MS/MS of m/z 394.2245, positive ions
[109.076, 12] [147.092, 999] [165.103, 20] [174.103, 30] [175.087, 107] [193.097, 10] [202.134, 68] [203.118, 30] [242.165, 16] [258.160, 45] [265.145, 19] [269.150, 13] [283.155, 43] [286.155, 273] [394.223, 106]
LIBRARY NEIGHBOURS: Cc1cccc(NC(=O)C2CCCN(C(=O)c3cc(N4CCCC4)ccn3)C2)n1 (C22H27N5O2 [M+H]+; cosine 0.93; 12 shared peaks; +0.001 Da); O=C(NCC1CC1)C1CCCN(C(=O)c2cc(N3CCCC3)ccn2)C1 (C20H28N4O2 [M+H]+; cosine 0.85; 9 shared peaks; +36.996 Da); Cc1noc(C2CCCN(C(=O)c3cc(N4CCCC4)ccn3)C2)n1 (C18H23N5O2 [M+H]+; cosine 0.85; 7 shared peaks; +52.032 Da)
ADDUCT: [M+H]+
FORMULA: C22H27N5O2
SMILES: C1C(C(=O)Nc2ccc(C)cn2)CCCN1C(=O)c1cc(N2CCCC2)ccn1
INSTRUMENT: Bruker timsTOF Pro 2
COLLISION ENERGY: 40 eV
CCS: 204.3
